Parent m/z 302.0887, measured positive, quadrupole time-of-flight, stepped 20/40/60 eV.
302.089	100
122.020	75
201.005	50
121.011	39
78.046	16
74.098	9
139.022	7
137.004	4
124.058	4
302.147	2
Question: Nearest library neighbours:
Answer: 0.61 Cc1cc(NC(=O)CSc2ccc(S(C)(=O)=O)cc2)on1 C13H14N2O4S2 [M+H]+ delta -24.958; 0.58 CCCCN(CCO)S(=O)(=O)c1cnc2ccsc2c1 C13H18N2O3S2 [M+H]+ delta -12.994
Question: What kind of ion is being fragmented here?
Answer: [M+H]+
Question: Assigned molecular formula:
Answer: C13H19NO3S2
Question: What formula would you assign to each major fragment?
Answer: 201.005 C8H9O2S2+; 122.020 C7H6S+; 121.011 C7H5S+; 78.046 C6H6+; 74.098 C4H12N+
Question: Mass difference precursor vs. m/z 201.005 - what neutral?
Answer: C5H11NO
Question: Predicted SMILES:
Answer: CC(C)CNC(=O)CSc1ccc(S(C)(=O)=O)cc1
Question: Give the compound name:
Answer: 2-[(4-methanesulfonylphenyl)sulfanyl]-N-(2-methylpropyl)acetamide
